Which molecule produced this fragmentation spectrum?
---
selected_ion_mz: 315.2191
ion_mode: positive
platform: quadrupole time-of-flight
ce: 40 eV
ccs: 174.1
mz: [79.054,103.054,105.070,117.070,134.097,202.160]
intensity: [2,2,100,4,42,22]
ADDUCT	[M+H]+
FORMULA	C18H26N4O
SMILES	CN(C)c1noc(CN(CCc2ccccc2)C2CCCC2)n1
